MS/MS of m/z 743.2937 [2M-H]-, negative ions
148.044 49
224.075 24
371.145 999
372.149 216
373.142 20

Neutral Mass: 372.1508
Formula: C20H24N2O3S
Fragments: 148.044 C5H10NO2S-
Smiles: Cc1cccc(NC(=O)c2cccc(S(=O)(=O)NC3CCCC3)c2)c1C
Instrument: Bruker timsTOF Pro 2
Collision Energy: stepped 20/40/60 eV
Ccs: 265.0
